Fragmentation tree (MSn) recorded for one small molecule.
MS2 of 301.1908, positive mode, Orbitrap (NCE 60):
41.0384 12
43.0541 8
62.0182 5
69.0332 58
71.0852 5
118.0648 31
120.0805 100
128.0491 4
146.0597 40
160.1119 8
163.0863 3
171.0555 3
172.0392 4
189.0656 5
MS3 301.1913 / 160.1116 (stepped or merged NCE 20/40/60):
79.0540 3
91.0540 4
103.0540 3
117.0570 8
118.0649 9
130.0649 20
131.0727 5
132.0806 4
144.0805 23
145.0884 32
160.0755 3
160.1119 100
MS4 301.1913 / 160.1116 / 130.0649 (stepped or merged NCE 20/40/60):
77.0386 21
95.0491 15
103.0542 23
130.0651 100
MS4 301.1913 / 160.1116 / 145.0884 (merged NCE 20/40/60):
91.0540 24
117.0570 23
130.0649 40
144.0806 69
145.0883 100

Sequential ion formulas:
C18H25N2O2+, minus C7H11NO2 gives C11H14N+, minus C2H6 gives C9H8N+
C18H25N2O2+, minus C7H11NO2 gives C11H14N+, minus CH3 gives C10H11N+
PRECURSOR_TYPE: [M+H]+. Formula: C18H24N2O2. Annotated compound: 1-CYCLOPROPANECARBONYL-N-(3-METHYLBUTYL)-2,3-DIHYDRO-1H-INDOLE-4-CARBOXAMIDE. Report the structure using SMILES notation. CC(C)CCNC(=O)c1cccc2c1CCN2C(=O)C1CC1.
